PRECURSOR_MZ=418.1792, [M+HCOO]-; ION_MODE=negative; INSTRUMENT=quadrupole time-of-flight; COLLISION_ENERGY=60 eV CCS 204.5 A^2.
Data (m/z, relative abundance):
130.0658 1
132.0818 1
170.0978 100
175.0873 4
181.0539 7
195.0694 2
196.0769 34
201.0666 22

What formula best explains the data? C23H23N3O2
Enter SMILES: Cc1nc2ccccc2c(C)c1CC(=O)N1Cc2ccccc2CC1C(N)=O
What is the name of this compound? 2-[2-(2,4-dimethylquinolin-3-yl)acetyl]-1,2,3,4-tetrahydroisoquinoline-3-carboxamide
